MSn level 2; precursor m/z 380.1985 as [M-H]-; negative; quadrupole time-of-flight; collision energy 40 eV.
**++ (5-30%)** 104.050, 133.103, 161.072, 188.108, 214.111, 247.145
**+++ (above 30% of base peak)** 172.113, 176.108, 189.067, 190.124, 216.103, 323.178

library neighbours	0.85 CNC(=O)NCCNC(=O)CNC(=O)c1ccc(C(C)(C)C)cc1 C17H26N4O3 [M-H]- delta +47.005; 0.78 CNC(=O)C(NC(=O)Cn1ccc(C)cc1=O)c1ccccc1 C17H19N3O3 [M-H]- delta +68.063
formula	C22H27N3O3
fragments	323.178 C20H23N2O2-; 216.103 C13H14NO2-; 190.124 C12H16NO-; 189.067 C10H9N2O2-; 176.108 C11H14NO-
smiles	CNC(=O)C(NC(=O)CNC(=O)c1ccc(C(C)(C)C)cc1)c1ccccc1
